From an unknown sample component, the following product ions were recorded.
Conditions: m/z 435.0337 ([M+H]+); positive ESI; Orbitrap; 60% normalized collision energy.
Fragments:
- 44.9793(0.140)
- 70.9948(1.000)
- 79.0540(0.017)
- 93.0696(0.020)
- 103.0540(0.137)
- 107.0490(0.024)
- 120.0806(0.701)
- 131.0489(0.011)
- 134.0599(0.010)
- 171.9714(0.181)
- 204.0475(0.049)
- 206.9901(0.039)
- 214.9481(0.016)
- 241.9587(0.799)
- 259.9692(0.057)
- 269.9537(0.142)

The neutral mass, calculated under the [M+H]+ assumption, is 435.0337 - 1.0073 = 434.0264 Da.
Accurate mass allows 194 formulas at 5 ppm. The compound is C20H16Cl2N2O3S (+1.3 ppm, 13 rings plus double bonds).
Explaining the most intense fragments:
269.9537 C11H6Cl2NOS+, loss of C9H11NO2
241.9587 C10H6Cl2NS+, loss of C10H11NO3
120.0806 C8H10N+, loss of C12H7Cl2NO3S; phenylalanine immonium
103.0540 C8H7+, loss of C12H10Cl2N2O3S
The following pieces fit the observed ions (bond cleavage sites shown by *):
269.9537 *C(=O)Cc1csc(-c2c(Cl)cccc2Cl)n1
241.9587 *Cc1csc(-c2c(Cl)cccc2Cl)n1
120.0806 *NC(*)Cc1ccccc1
103.0540 *C(*)Cc1ccccc1
Compound: O=C(Cc1csc(-c2c(Cl)cccc2Cl)n1)NC(Cc1ccccc1)C(=O)O; Formula: C20H16Cl2N2O3S
